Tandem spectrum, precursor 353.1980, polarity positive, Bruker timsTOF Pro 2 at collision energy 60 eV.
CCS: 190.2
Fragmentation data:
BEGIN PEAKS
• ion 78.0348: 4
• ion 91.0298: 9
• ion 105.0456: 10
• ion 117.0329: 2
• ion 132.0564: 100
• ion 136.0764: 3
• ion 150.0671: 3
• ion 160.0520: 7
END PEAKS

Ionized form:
[M+H]+
Identify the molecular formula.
C20H24N4O2
Annotation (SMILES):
COc1ccc(N(CCC(C)C)C(=O)c2ccnc3c2ncn3C)cc1
